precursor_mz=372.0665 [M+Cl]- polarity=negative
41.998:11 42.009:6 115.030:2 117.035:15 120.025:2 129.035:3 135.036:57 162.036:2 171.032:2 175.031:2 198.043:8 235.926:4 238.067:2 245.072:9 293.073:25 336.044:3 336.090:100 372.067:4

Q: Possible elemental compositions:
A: C17H12FN5O2 (-1.2 ppm), C12H13ClFN9 (+1.3 ppm), C20H11N5O (+2.2 ppm), C10H18F3NO8 (-4.0 ppm); 39 CHNOPSFCl formulas within 5 ppm
Q: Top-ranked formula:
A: C17H12FN5O2
Q: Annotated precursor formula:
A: C17H12ClFN5O2-
Q: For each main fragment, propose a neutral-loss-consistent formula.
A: 336.090 C17H11FN5O2-, 117.035 C8H5O-, 41.998 CNO-
Q: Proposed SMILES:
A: O=C(NCc1nnnn1-c1ccc(F)cc1)c1cc2ccccc2o1
Q: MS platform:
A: Orbitrap ID-X, MSn scans merged into one pseudo-MS2
Q: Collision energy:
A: merged NCE 15/20/40/60
